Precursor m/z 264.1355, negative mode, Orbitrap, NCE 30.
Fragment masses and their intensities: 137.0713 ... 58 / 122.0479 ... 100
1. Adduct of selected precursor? [M-H]-
2. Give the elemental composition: C13H19N3O3
3. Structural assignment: C1CCC(CNC(=O)Nc2ccc(OC)nc2C)O1
